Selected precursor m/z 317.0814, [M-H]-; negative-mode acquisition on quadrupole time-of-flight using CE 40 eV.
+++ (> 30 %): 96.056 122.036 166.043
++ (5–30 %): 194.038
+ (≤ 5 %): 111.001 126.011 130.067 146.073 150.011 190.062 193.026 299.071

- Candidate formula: C15H15ClN4O2
- In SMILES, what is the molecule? c1cc(Cl)ccc1N1CCC(C(=O)Nc2cc(C)n[nH]2)C1=O
